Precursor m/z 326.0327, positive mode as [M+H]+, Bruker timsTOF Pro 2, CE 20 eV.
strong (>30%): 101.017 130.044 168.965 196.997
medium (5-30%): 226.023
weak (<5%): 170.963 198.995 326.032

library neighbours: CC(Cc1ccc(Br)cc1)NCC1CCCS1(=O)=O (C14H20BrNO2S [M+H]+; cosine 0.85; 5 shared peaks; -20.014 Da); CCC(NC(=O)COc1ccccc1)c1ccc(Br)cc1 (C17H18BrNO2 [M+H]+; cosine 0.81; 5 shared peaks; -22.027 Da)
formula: C13H16BrN3S
fragments: 226.023 C10H13BrN+, 196.997 C9H10Br+, 168.965 C7H6Br+, 130.044 C4H8N3S+, 101.017 C3H5N2S+
smiles: CCC(NCc1nnc(C)s1)c1ccccc1Br
